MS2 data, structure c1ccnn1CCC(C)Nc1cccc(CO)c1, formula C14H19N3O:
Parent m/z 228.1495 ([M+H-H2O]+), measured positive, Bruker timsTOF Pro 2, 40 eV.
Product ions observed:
    130.065, 100 <C9H8N+>
    157.077, 45
    144.081, 26 <C10H10N+>
    132.081, 21 <C9H10N+>
    103.055, 19 <C8H7+>
    145.088, 15 <C10H11N+>
    158.087, 14
    91.054, 14 <C7H7+>
    133.088, 11 <C9H11N+>
    169.077, 10
    186.103, 10
    115.054, 9 <C9H7+>
    117.057, 7 <C8H7N+>
    143.073, 6 <C10H9N+>
    128.063, 6 <C10H8+>
